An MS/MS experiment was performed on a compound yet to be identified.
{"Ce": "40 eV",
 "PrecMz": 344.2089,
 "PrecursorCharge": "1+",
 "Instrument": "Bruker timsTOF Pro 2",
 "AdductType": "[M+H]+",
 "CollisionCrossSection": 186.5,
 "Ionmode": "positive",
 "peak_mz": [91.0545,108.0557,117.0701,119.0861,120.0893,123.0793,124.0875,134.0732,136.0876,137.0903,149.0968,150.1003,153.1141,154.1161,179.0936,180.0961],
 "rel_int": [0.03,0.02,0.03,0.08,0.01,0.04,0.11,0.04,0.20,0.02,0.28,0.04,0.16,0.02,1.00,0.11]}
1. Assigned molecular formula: C18H25N5O2
2. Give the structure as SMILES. COc1ccc(C)cc1C(C)NC(=O)NCCc1nnc2n1CCC2
